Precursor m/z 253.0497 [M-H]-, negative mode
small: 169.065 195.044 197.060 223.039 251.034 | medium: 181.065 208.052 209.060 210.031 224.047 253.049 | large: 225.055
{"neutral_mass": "254.0579", "formula": "C15H10O4", "fragments": "225.055 C14H9O3-; 224.047 C14H8O3-; 210.031 C13H6O3-; 209.060 C14H9O2-; 208.052 C14H8O2-", "np_class": "Polyketides; Polycyclic aromatic polyketides; Anthraquinones and anthrones", "name": "Rubiadin", "smiles": "Cc1c(O)cc2c(c1O)C(=O)c1ccccc1C2=O", "reported_from": "Morinda citrifolia, Rubia tinctorum, Rubia cordifolia, Morinda elliptica and 26 more", "instrument": "Orbitrap ID-X", "collision_energy": "60% (normalized)"}
